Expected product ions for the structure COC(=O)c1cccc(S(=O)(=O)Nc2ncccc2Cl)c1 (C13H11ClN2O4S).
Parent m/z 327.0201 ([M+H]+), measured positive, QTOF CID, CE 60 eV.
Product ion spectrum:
intense:
128.014	119.013	101.003	93.045
moderate:
202.029	168.068	167.061	135.045	120.021	103.018	92.026	77.039	75.023	66.033
faint:
201.022	111.995	74.015
Collision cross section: 169.2
